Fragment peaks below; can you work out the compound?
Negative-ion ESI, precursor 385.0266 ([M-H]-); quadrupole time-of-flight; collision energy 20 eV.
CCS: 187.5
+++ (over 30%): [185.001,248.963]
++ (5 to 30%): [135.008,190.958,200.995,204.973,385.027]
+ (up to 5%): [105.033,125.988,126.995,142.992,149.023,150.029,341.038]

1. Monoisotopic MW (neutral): 386.0339
2. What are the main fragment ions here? 248.963 C8H6ClO5S-, 204.973 C7H6ClO3S-, 185.001 C8H6ClO3-
3. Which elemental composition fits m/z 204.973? C7H6ClO3S-
4. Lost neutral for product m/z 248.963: C7H8N2O
5. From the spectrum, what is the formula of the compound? C15H15ClN2O6S
6. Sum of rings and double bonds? 9
7. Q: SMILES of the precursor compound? COc1cc(S(=O)(=O)Nc2c(C)noc2C2CC2)c(Cl)cc1C(=O)O
